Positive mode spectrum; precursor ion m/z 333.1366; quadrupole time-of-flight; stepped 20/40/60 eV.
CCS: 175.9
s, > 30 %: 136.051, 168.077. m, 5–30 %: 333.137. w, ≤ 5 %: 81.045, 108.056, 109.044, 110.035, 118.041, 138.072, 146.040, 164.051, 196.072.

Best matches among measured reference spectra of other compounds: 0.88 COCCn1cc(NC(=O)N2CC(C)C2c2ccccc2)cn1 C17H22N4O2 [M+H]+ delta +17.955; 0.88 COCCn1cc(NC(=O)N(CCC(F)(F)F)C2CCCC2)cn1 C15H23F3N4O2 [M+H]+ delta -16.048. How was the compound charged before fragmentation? [M+H]+. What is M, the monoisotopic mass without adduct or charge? 332.1285. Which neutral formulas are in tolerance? C16H17FN4O3 (+2.6 ppm), C12H16N10S (+4.0 ppm), C11H18ClFN8O (+5.1 ppm), C9H20N10S2 (-6.2 ppm), C12H23ClF2N2O4 (-6.4 ppm); 66 CHNOPSFCl formulas within 10 ppm. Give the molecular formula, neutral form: C16H17FN4O3. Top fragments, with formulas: 196.072 C8H10N3O3+, 138.072 C8H9FN+, 136.051 C6H6N3O+. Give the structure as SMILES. COCCn1ccc(NC(=O)C(=O)N2CCc3cccc(F)c32)n1.
